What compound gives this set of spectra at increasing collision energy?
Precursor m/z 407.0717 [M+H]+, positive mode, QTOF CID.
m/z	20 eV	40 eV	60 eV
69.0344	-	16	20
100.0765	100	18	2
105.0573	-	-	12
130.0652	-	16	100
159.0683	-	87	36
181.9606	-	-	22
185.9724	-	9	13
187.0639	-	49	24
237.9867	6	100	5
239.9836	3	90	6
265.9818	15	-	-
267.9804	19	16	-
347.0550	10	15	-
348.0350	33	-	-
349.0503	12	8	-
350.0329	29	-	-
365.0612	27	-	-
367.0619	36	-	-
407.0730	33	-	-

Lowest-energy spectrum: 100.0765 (C5H10NO+) on top. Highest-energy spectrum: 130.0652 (C9H8N+) on top.
Elemental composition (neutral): C17H19BrN4O3
Structure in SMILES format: CC(=O)NC(C)(C)c1noc(C2CCN(c3ccccc3Br)C2=O)n1
